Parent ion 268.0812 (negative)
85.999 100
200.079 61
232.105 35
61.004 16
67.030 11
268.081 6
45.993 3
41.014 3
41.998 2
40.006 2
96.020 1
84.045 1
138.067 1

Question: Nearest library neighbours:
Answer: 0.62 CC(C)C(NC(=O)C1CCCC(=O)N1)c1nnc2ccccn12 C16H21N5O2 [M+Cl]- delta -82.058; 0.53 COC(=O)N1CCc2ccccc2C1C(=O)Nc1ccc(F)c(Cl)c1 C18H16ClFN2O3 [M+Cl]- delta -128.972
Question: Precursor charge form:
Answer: [M+Cl]-
Question: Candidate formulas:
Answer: C7H15N5O4 (-2.6 ppm), C8H16FN5S (+3.2 ppm)
Question: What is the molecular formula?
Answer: C7H15N5O4
Question: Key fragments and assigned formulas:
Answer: 232.105 C7H14N5O4-, 200.079 C6H10N5O3-, 85.999 CN3O2-, 67.030 C3H3N2-, 61.004 HN2O2-, 45.993 NO2-, 41.014 CHN2-
Question: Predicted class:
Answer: Carboxylic acids and derivatives / Amino acids, peptides, and analogues
Question: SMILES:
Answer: COC(=O)C(N)CCCN=C(N)N[N+](=O)[O-]
Question: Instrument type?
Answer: Orbitrap ID-X
Question: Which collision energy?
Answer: stepped or merged NCE 15/20/60
